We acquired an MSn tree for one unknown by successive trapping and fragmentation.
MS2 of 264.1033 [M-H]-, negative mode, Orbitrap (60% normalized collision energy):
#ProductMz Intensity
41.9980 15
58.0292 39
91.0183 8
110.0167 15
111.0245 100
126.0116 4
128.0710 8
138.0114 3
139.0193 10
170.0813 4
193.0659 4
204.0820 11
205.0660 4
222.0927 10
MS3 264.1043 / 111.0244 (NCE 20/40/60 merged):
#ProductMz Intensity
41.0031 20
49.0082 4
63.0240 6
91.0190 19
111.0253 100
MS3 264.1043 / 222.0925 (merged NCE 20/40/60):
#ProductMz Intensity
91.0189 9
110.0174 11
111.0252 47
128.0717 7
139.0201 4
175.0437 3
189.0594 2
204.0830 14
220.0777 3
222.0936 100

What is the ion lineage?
C14H15FNO3-, minus C5H12FNO3 gives C9H3-
C14H15FNO3-, minus C2H2O gives C12H13FNO2-
FORMULA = C14H16FNO3
SMILES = CC(=O)N1CCC(C(=O)c2cc(F)ccc2O)CC1
